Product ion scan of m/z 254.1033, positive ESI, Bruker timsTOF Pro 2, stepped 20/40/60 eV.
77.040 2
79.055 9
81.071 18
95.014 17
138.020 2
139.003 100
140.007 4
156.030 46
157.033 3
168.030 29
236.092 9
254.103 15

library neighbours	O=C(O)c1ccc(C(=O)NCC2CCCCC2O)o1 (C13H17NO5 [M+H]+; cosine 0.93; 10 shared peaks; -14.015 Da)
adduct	[M+H]+
formula	C12H15NO5
smiles	O=C(O)c1ccc(C(=O)NCCC2CCCO2)o1
